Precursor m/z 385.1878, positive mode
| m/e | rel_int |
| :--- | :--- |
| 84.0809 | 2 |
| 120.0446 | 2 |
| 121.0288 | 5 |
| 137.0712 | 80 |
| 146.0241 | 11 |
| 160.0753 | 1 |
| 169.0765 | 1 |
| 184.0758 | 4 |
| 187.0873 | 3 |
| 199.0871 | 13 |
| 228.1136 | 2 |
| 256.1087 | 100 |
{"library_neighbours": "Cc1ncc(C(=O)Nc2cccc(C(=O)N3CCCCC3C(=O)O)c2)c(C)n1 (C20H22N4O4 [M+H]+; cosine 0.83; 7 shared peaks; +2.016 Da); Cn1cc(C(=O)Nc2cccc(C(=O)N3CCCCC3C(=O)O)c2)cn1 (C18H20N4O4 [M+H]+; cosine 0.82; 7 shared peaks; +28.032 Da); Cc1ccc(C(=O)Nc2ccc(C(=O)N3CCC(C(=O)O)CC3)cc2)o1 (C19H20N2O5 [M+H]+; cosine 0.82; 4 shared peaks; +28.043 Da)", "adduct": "[M+H]+", "candidate_formulas": "C20H24N4O4 (+2.0 ppm), C15H30FN2O6P (-5.3 ppm), C15H22F2N8O2 (-7.4 ppm), C16H34ClN2O2PS (+9.9 ppm); 85 CHNOPSFCl formulas within 10 ppm", "formula": "C20H24N4O4", "smiles": "O=C(O)C1CCCCN1C(=O)c1cccc(NC(=O)c2c(C)nn(C)c2C)c1", "instrument": "Bruker timsTOF Pro 2", "collision_energy": "40 eV", "ccs": "186.4"}
